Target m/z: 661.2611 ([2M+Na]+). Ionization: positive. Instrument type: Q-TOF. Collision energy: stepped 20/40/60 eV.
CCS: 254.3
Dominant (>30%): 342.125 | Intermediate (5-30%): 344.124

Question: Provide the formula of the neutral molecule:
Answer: C16H21N3O2S
